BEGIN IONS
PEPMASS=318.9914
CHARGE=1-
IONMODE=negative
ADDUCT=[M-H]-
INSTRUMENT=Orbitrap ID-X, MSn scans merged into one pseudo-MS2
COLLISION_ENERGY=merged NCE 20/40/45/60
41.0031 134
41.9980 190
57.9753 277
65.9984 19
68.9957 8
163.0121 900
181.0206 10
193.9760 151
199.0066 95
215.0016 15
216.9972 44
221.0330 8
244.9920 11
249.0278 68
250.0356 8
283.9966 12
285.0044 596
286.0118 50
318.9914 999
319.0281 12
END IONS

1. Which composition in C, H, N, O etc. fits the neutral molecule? C12H8ClF3N2OS
2. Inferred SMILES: O=c1cc(C(F)(F)F)[nH]c(SCc2ccc(Cl)cc2)n1
